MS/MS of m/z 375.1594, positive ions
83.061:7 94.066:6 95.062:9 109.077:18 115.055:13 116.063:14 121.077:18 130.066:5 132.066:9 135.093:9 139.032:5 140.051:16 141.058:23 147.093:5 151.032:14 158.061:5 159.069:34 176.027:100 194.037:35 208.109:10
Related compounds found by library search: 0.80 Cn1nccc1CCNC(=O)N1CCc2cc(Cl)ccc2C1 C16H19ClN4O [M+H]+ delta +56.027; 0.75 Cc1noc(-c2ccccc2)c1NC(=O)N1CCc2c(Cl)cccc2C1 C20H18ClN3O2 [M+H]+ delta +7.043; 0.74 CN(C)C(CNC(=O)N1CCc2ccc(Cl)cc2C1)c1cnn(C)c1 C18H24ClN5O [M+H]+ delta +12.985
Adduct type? [M+H]+
What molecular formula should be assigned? C19H23ClN4O2
Best-matching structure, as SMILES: Cn1nccc1C1CC(NC(=O)N2CCc3cccc(Cl)c3C2)CCO1
Instrument: Bruker timsTOF Pro 2
Energy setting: 60 eV
